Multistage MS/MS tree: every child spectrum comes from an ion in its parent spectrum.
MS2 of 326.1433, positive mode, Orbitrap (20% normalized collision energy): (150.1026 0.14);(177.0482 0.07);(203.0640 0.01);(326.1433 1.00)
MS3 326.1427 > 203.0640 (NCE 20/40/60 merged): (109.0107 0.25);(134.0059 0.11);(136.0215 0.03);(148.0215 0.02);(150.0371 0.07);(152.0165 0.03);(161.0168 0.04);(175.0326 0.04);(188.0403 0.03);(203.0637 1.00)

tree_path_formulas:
C17H20N5S+ -(C6H9N3)-> C11H11N2S+
1. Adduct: [M+H]+
2. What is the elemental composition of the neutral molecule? C17H19N5S
3. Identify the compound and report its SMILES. CCc1cnc(N2CCN(c3nc4ccccc4s3)CC2)nc1
